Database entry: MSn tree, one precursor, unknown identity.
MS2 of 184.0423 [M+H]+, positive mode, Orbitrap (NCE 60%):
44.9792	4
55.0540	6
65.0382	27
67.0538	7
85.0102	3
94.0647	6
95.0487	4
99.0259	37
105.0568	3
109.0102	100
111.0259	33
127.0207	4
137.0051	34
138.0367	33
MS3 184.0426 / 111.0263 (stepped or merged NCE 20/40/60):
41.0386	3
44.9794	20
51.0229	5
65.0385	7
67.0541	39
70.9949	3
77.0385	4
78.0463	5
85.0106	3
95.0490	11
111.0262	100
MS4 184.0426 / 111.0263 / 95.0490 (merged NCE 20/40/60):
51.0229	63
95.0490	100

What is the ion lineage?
C8H10NO2S+, minus C2H3NO2 gives C6H7S+
- Which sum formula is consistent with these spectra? C8H9NO2S
- Structural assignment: s1ccc2c1CCNC2C(=O)O
